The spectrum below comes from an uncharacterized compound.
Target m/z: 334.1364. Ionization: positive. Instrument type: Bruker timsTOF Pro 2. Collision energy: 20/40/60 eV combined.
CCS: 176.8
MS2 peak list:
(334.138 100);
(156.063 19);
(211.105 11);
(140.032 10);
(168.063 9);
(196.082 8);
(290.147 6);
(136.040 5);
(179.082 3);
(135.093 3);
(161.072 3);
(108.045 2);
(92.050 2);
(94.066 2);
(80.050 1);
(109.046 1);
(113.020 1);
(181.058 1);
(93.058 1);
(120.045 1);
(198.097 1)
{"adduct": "[M+H]+", "formula": "C17H17F2N3O2", "smiles": "O=C(O)c1cccnc1CN1CCN(c2cc(F)ccc2F)CC1", "name": "2-{[4-(2,5-difluorophenyl)piperazin-1-yl]methyl}pyridine-3-carboxylic acid"}
